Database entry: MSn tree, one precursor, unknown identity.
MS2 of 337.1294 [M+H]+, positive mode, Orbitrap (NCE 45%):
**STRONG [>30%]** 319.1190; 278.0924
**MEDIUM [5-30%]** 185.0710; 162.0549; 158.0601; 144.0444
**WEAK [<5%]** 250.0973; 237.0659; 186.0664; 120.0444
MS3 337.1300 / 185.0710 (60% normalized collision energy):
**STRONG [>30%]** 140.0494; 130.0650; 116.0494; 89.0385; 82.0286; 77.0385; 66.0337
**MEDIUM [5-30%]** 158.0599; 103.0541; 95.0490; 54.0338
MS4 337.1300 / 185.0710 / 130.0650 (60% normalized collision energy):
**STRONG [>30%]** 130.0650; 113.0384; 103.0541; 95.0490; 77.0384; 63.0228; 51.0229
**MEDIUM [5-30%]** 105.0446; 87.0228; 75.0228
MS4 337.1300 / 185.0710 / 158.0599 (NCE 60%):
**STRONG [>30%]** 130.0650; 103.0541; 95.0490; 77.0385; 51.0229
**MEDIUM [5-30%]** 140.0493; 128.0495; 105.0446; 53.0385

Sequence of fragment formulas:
C18H17N4O3+, minus C7H8N2O2 gives C11H9N2O+, minus C2HNO gives C9H8N+
C18H17N4O3+, minus C7H8N2O2 gives C11H9N2O+, minus CHN gives C10H8NO+
formula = C18H16N4O3
smiles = Cc1cc(Nc2ccccc2C(=O)O)nc(Nc2cccc(O)c2)n1
